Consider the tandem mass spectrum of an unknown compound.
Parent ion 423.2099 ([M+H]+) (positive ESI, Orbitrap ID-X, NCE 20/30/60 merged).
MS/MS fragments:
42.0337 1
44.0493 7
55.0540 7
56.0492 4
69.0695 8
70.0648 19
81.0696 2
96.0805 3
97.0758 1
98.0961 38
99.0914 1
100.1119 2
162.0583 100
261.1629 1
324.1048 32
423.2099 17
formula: C17H34N4O4S2
smiles: O=S(=O)(N1CCCCCC1)N1CCCN(S(=O)(=O)N2CCCCCC2)CC1
